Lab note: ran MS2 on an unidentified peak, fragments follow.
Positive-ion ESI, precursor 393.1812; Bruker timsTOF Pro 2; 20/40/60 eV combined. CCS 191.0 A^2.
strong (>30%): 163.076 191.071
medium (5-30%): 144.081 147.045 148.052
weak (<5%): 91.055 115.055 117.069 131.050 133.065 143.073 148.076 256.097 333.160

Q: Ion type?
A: [M+H]+
Q: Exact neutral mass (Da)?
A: 392.1736
Q: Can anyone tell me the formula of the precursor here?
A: C23H25N2O4+
Q: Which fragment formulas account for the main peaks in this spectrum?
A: 191.071 C11H11O3+, 163.076 C10H11O2+, 148.052 C9H8O2+, 147.045 C9H7O2+, 144.081 C10H10N+
Q: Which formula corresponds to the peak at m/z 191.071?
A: C11H11O3+
Q: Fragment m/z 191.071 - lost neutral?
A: C12H14N2O
Q: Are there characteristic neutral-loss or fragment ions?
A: 91.055 = benzyl/tropylium
Q: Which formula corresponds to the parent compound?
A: C23H24N2O4
Q: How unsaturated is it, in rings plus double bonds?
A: 13
Q: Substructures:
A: ester, amide, methoxy, benzene ring, indole
Q: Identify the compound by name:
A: methyl 2-(2,3-dihydro-1-benzofuran-5-yl)-2-[3-(1H-indol-3-yl)butanamido]acetate
Q: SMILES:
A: c12cc(C(NC(=O)CC(C)c3c[nH]c4ccccc34)C(=O)OC)ccc1OCC2
